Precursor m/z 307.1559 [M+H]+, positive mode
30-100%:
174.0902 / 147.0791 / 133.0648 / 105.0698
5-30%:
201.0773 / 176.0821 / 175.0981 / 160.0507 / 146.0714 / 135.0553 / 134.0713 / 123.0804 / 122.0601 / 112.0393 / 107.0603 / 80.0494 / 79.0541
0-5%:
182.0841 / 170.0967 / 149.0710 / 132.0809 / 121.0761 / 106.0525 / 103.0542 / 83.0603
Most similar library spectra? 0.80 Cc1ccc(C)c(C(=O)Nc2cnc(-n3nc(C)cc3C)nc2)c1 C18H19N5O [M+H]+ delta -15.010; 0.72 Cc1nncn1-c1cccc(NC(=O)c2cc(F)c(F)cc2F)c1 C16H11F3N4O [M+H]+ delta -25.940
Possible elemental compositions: C18H18N4O (+1.8 ppm), C16H23N2O2P (-3.6 ppm), C8H19FN10S (-4.1 ppm); 16 CHNOPSFCl formulas within 5 ppm
Neutral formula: C18H18N4O
Which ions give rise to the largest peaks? 201.0773 C10H9N4O+; 175.0981 C9H11N4+; 146.0714 C8H8N3+; 133.0648 C9H9O+; 105.0698 C8H9+
Can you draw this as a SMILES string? Cc1ccc(C)c(C(=O)Nc2ccc(-n3ccnc3C)nc2)c1
Instrument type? Orbitrap ID-X
Energy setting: NCE 60%
